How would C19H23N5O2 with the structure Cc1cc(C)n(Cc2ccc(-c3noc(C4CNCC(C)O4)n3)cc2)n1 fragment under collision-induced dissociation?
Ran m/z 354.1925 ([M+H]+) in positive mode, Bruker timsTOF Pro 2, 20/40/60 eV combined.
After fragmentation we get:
dominant (>30%)	258.1244, 354.1940
intermediate (5-30%)	116.0505, 117.0576, 131.0613, 132.0456, 185.0717
minor (<5%)	99.0691, 145.0755
